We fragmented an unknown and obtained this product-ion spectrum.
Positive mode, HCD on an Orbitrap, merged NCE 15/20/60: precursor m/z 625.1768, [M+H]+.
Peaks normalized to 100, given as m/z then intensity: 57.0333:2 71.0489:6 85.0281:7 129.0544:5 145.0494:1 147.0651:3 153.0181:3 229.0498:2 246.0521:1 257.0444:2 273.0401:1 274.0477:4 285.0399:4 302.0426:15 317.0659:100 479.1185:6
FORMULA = C28H32O16
CLASS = Flavonoids / Flavonoid glycosides
GROUPS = phenol, alcohol, methoxy, glycoside, benzene ring
SMILES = C(OC1OC(C)C(O)C(O)C1O)C1OC(Oc2c(-c3ccc(O)c(OC)c3)oc3cc(O)cc(O)c3c2=O)C(O)C(O)C1O
